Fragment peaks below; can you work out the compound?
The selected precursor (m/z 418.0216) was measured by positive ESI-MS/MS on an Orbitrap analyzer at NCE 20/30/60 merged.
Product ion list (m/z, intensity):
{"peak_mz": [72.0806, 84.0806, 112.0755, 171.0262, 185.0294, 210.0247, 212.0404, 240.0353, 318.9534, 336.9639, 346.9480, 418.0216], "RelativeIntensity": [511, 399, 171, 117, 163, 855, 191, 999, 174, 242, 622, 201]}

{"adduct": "[M+H]+", "formula": "C18H16BrN3O2S", "smiles": "n1(CC(=O)N2CCCC2)cnc2scc(-c3ccc(Br)cc3)c2c1=O"}
